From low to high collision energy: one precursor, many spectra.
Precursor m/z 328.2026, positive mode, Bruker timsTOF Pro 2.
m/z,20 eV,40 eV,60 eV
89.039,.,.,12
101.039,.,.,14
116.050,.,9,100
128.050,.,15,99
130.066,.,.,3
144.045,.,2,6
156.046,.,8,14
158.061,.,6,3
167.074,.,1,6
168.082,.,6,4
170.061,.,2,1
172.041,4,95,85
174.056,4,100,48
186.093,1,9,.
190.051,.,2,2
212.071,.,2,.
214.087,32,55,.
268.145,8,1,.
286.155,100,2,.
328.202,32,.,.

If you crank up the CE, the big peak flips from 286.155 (C16H20N3O2+) to 116.050 (C8H6N+).
Question: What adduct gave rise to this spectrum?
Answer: [M+H]+
Question: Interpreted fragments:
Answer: 286.155 C16H20N3O2+, 214.087 C13H12NO2+, 174.056 C10H8NO2+, 172.041 C10H6NO2+, 156.046 C10H6NO+, 128.050 C9H6N+, 116.050 C8H6N+
Question: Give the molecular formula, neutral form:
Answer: C19H25N3O2
Question: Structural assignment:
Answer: CNCC1CCN(C(=O)c2cc3ccccc3nc2OCCC)C1
